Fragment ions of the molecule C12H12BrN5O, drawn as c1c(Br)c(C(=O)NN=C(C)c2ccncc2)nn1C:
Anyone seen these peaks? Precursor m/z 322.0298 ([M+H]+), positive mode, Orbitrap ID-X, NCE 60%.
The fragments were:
STRONG [over 30%]: [186.950,204.961]
MEDIUM [5 to 30%]: [78.034,79.041,80.037,80.049,93.057,106.065,107.060,108.068,119.060,137.071]
WEAK [up to 5%]: [51.023,92.049,105.045,131.944,134.071,160.971,185.966]
